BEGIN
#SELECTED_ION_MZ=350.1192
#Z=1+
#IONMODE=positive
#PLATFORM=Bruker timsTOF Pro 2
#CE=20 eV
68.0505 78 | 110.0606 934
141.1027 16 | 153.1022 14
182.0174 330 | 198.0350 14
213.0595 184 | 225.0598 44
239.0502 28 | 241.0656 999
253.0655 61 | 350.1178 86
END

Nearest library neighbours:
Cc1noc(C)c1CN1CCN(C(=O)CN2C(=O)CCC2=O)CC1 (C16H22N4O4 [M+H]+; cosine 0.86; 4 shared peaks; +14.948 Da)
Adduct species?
[M+H]+
Anyone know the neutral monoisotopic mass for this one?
349.1106
Formulas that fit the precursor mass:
C10H21F2N3O6S (0.0 ppm), C12H26F2NO2PS2 (+2.5 ppm), C16H17ClFN5O (+3.9 ppm), C8H16ClF4N9 (-9.8 ppm); 85 CHNOPSFCl formulas within 10 ppm
Suggest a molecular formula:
C16H17ClFN5O
Fragment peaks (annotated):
253.0655 C11H11ClFN4+, 241.0656 C10H11ClFN4+, 110.0606 C6H8NO+, 68.0505 C4H6N+
Canonical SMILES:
Cc1noc(C)c1CN(C)Cc1cn(-c2ccc(F)c(Cl)c2)nn1
Can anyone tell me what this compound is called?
{[1-(3-chloro-4-fluorophenyl)-1H-1,2,3-triazol-4-yl]methyl}[(3,5-dimethyl-1,2-oxazol-4-yl)methyl]methylamine
